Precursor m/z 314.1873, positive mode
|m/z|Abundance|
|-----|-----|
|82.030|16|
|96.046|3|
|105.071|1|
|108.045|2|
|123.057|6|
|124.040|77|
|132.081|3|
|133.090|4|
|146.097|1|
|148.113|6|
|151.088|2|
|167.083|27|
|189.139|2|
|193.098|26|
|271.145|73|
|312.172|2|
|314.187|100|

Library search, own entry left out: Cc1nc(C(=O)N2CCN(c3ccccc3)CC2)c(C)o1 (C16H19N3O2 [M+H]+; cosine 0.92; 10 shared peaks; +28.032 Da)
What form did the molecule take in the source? [M+H]+
Which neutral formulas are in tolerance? C18H23N3O2 (+3.2 ppm), C13H24ClN7 (+5.9 ppm), C13H23F4N3O (+7.3 ppm); 26 CHNOPSFCl formulas within 10 ppm
State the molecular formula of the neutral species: C18H23N3O2
Give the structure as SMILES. Cc1ccc(C)c(N2CCN(C(=O)c3nc(C)oc3C)CC2)c1
Instrument: Bruker timsTOF Pro 2
Collision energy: stepped 20/40/60 eV
Collision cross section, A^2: 181.3
